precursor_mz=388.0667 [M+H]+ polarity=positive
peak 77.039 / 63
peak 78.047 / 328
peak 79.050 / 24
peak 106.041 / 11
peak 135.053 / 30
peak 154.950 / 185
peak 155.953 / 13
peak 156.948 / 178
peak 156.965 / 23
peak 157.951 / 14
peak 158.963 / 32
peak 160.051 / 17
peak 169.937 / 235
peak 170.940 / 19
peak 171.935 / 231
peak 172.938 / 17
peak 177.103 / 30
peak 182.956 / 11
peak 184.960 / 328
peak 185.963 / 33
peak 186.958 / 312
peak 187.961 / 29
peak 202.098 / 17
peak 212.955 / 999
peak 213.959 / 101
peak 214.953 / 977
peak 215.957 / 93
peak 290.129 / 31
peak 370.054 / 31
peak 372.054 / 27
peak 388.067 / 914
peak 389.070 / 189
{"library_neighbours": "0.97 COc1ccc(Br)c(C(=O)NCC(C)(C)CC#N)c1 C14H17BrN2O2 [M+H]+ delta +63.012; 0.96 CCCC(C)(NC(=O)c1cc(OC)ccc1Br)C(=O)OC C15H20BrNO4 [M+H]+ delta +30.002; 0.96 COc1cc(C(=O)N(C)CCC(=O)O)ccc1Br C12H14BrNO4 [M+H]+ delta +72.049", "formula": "C18H18BrN3O2", "fragments": "370.054 C18H17BrN3O+, 290.129 C18H16N3O+, 212.955 C8H6BrO2+, 184.960 C7H6BrO+, 154.950 C6H4Br+, 78.047 C6H6+, 77.039 C6H5+", "diagnostic_ions": "77.039 = phenyl", "smiles": "CCCn1c(NC(=O)c2cc(OC)ccc2Br)nc2ccccc21", "name": "2-bromo-5-methoxy-N-(1-propyl-1H-1,3-benzodiazol-2-yl)benzamide", "instrument": "Bruker timsTOF Pro 2", "collision_energy": "stepped 20/40/60 eV", "ccs": "179.7"}
